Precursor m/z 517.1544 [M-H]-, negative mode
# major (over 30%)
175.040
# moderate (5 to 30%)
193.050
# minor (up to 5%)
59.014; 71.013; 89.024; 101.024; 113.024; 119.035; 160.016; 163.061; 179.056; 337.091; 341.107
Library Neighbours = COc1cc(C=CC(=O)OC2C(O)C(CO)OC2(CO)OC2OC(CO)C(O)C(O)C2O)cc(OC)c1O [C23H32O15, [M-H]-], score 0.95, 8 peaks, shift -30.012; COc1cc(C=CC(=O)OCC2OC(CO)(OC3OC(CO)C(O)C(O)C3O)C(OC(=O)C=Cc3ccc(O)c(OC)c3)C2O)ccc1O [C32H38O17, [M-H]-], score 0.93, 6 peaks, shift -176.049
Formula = C22H30O14
Class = Phenylpropanoids and polyketides > Cinnamic acids and derivatives > Hydroxycinnamic acids and derivatives
Np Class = Shikimates and Phenylpropanoids > Phenylpropanoids (C6-C3)
Groups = ester, phenol, alcohol, methoxy, glycoside, benzene ring
Smiles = COc1cc(C=CC(=O)OC2C(O)C(CO)OC2(CO)OC2OC(CO)C(O)C(O)C2O)ccc1O
Name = Sibiricose A5
Reported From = Polygala tenuifolia, Polygala sibirica, Polygala arillata
Instrument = Orbitrap ID-X
Collision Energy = NCE 30
